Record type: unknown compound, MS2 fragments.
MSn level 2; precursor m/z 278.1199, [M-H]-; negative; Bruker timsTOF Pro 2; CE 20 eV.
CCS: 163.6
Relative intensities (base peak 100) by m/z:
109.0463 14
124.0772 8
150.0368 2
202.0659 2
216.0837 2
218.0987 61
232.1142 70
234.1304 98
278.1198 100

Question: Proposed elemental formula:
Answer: C15H18FNO3
Question: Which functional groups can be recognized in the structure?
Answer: carboxylic acid, amide, benzene ring, piperidine, aryl fluoride
Question: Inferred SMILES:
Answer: Cc1cc(F)ccc1C(=O)N1CCCC(C)C1C(=O)O
